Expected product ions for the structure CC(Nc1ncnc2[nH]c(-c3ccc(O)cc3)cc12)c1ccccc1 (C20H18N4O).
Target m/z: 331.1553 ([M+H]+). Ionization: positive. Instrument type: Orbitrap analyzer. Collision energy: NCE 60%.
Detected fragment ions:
[79.0542,0.08] / [95.0492,0.03] / [103.0542,0.06] / [105.0699,1.00] / [156.0445,0.04] / [183.0555,0.12] /
[185.0712,0.06] / [200.0821,0.07] / [210.0665,0.25] / [227.0931,0.58]
